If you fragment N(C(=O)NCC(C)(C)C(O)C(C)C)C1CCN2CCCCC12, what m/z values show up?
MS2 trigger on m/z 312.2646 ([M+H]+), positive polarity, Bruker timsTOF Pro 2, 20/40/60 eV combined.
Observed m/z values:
- +++ (above 30% of base peak): 312.265 / 124.112 / 167.118 / 141.139 / 96.081
- ++ (5-30%): 139.087
- + (below 5%): 122.096 / 146.155
